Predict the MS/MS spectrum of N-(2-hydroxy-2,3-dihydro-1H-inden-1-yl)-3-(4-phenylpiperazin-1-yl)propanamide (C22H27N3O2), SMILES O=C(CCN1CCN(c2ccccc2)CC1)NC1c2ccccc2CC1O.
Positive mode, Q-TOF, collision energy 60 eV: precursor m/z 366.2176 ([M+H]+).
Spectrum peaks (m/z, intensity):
mass/charge:
70.066 77.040 104.050 105.070 117.058 132.081 144.081 145.077 159.092 160.100 174.116 175.124
abundance:
10 16 74 3 4 100 3 5 3 52 6 17
assignment:
[C4H8N+] [C6H5+] [C7H6N+] [C8H9+] [C8H7N+] [C9H10N+] [C10H10N+] [C9H9N2+] [C10H11N2+] [C10H12N2+] [C11H14N2+] [C11H15N2+]
CCS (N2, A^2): 199.6
